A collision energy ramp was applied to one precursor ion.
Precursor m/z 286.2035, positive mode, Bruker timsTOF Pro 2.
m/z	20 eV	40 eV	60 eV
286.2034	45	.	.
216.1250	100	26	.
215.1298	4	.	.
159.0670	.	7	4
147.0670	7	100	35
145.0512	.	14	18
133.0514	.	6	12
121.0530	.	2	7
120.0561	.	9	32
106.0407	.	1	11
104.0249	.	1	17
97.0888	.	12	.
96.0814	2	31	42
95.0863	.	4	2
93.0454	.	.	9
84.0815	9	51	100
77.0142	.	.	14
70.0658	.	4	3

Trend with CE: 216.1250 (C11H14N5+) dominant early, 84.0815 (C5H10N+) dominant late.
ADDUCT	[M+H]+
FRAGMENTS	216.1250 C11H14N5+; 147.0670 C7H7N4+; 145.0512 C7H5N4+; 133.0514 C6H5N4+; 106.0407 C5H4N3+; 104.0249 C5H2N3+; 97.0888 C6H11N+; 96.0814 C6H10N+
FORMULA	C16H23N5
SMILES	CC(C)C1CC(N2CCCC2)CN1c1cnc(C#N)cn1
